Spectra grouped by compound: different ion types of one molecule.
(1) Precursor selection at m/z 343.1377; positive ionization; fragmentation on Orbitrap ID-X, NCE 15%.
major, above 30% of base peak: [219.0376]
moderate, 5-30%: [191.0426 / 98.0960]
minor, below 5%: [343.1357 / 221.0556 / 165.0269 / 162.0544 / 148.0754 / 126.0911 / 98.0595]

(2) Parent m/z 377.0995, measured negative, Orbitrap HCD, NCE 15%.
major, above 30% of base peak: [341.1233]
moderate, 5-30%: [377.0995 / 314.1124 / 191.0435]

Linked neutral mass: 342.1304 from 343.1377 as [M+H]+; 342.1301 from 377.0995 as [M+Cl]-
Determine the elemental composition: C15H17F3N4O2. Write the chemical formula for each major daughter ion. from the [M+Cl]- precursor, 341.1233 C15H16F3N4O2-, 314.1124 C14H15F3N3O2-, 191.0435 C7H6F3N2O-. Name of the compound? N-(1-cyanocyclohexyl)-2-[6-oxo-3-(trifluoromethyl)-1,6-dihydropyridazin-1-yl]propanamide. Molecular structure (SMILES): C(C)(C(=O)NC1(C#N)CCCCC1)n1nc(C(F)(F)F)ccc1=O.
